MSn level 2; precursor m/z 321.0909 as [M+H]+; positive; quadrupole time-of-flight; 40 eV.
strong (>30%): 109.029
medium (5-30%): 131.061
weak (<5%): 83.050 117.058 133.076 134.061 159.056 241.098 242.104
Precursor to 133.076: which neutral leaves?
C7H8O4S
Formula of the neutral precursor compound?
C15H16N2O4S
Sum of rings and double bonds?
9
Identify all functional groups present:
amide, aniline nitrogen, sulfonamide, benzene ring, furan
Annotation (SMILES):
Cc1occc1C(=O)Nc1cccc2c1CCN2S(C)(=O)=O
